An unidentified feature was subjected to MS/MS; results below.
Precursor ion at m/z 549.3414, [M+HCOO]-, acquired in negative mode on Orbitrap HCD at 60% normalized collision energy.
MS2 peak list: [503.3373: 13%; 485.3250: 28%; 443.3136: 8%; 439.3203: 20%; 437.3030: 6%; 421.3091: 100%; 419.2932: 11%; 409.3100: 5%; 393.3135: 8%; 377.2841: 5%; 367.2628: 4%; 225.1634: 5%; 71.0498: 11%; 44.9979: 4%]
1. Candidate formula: C30H48O6
2. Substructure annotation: carboxylic acid; alcohol
3. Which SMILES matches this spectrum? CC1CCC2(C(=O)O)CCC3(C)C(=CCC4C5(C)C(O)C(O)C(O)C(C)(C)C5CCC43C)C2C1(C)O
